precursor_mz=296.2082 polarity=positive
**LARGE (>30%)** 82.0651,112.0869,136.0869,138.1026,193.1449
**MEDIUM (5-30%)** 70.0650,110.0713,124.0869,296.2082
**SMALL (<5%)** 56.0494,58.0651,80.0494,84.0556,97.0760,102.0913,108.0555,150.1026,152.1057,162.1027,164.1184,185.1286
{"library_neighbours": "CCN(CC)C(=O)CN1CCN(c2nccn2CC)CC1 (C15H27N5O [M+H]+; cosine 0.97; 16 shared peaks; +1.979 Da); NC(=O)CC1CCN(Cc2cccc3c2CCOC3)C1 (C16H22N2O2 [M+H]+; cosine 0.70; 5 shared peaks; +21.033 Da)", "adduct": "[M+H]+", "formula": "C14H25N5O2", "fragments": "193.1449 C10H17N4+; 112.0869 C5H10N3+; 82.0651 C5H8N+", "groups": "amide; methoxy; tertiary amine; piperazine; imidazole", "smiles": "CCn1ccnc1N1CCN(CC(=O)NCCOC)CC1", "instrument": "Orbitrap ID-X", "collision_energy": "45% (normalized)"}
